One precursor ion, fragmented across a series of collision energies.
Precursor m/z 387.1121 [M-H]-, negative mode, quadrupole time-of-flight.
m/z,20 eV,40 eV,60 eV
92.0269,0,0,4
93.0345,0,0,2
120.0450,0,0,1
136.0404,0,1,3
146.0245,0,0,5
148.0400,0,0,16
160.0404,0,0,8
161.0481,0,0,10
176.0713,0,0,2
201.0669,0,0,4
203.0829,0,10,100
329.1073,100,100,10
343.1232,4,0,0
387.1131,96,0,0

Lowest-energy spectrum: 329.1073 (C18H18ClN2O2-) on top. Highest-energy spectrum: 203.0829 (C11H11N2O2-) on top.
Question: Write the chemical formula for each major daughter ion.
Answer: 329.1073 C18H18ClN2O2-; 203.0829 C11H11N2O2-; 148.0400 C8H6NO2-
Question: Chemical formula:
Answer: C20H21ClN2O4
Question: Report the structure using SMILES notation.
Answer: N1(C(=O)c2cccc(OCC(=O)O)c2)CCN(Cc2cccc(Cl)c2)CC1
